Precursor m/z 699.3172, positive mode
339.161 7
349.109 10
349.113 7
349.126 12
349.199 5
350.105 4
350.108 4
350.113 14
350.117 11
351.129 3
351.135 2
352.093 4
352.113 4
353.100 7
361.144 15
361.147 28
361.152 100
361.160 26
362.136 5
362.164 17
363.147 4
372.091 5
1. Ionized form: [2M+Na]+
2. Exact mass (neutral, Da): 338.1630
3. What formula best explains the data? C20H22N2O3
4. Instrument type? Bruker timsTOF Pro 2
5. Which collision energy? 20 eV
6. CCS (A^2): 258.1
